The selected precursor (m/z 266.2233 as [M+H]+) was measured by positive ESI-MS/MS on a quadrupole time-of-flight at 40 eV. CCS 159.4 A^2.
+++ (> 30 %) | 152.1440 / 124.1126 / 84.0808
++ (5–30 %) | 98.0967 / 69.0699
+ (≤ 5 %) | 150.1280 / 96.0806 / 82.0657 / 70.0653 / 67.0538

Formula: C15H27N3O
Smiles: NC(=O)C1CCCN1C1CCN(CC2CCC2)CC1
